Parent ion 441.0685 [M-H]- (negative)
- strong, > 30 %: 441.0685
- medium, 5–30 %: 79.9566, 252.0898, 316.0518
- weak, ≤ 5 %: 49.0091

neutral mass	442.0754
candidate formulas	C22H19ClN2O4S (+0.8 ppm), C16H20F2O10S (+2.8 ppm), C10H19ClF3N6O6P (+3.0 ppm), C17H13F3N4O7 (+4.8 ppm); 176 CHNOPSFCl formulas within 5 ppm
formula	C22H19ClN2O4S
fragments	252.0898 C15H12N2O2-
smiles	Cc1ccc2c(c1)N(C)C(=O)c1cc(NS(=O)(=O)Cc3ccccc3Cl)ccc1O2
instrument	Orbitrap ID-X
collision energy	20% (normalized)
